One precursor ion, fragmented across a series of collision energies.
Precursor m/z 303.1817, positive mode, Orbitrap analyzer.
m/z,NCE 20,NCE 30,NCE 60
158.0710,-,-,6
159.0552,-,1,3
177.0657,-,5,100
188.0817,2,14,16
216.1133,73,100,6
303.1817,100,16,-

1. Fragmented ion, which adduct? [M+H]+
2. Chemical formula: C16H22N4O2
3. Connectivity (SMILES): Cc1ccn2cc(C(=O)NCCCN3CCOCC3)nc2c1
